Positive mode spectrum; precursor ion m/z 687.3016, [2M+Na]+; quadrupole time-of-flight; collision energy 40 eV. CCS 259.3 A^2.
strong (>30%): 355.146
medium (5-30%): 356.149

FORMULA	C18H24N2O2S
PRECURSOR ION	C36H48N4NaO4S2+
